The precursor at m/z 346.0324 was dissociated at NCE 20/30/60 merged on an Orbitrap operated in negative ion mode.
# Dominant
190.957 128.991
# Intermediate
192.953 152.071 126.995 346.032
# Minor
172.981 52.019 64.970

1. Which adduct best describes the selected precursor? [M-H]-
2. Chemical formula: C14H15ClFNO4S
3. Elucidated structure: O=C(O)C1C2CCCC2CN1S(=O)(=O)c1cccc(Cl)c1F
